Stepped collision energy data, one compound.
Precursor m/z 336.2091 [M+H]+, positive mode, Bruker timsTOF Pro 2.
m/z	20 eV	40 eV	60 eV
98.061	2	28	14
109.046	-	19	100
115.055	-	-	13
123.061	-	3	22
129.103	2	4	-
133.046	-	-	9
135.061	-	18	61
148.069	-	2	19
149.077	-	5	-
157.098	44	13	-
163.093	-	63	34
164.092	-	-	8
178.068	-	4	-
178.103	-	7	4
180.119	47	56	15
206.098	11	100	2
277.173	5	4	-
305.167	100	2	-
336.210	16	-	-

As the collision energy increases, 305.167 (C17H22FN2O2+) gives way to 109.046 (C7H6F+) as the dominant ion.
{"fragments": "305.167 C17H22FN2O2+, 206.098 C12H13FNO+, 180.119 C11H15FN+, 163.093 C11H12F+, 157.098 C7H13N2O2+, 148.069 C10H9F+, 135.061 C9H8F+, 123.061 C8H8F+", "formula": "C18H26FN3O2", "smiles": "CNC(=O)C(C)(C)CNC(=O)N1CCC(c2cccc(F)c2)CC1"}
